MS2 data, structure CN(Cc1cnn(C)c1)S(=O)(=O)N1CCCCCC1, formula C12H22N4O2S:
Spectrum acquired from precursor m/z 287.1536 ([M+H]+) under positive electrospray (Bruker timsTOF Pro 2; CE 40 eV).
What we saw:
mz,intensity,formula
68.0501,3,C4H6N+
70.0656,5,C4H8N+
83.0608,5,C4H7N2+
95.0609,45,C5H7N2+
96.0815,4,C6H10N+
97.0765,4,C5H9N2+
98.0969,24,C6H12N+
108.0119,9,C2H6NO2S+
110.0717,12,C5H8N3+
124.0872,100,C6H10N3+
162.0589,18,C6H12NO2S+
205.1010,6,C8H17N2O2S+
CCS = 169.7
